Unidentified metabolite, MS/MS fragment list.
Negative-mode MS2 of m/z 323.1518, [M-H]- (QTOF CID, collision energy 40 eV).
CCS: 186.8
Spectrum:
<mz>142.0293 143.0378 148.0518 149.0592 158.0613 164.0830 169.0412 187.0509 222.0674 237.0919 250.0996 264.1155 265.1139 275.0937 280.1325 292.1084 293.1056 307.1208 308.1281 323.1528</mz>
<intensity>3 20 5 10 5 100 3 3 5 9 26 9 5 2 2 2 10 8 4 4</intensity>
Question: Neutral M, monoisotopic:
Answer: 324.1586
Question: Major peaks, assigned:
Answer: 293.1056 C16H13N4O2-; 264.1155 C16H14N3O-; 164.0830 C8H10N3O-
Question: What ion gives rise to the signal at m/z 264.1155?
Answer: C16H14N3O-
Question: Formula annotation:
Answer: C18H20N4O2
Question: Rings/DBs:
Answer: 11
Question: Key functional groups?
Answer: amide, methoxy, benzene ring, pyridine, pyrazole
Question: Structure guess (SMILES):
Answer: COc1ccc2cc(C(=O)Nc3[nH]nc(C(C)C)c3C)cnc2c1
Question: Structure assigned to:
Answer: 7-methoxy-N-[4-methyl-3-(propan-2-yl)-1H-pyrazol-5-yl]quinoline-3-carboxamide
